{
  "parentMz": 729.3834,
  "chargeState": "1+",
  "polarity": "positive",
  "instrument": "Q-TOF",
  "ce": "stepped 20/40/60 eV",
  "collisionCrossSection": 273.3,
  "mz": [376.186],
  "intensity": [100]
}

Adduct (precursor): [2M+Na]+. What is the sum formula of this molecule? C18H23N7O.
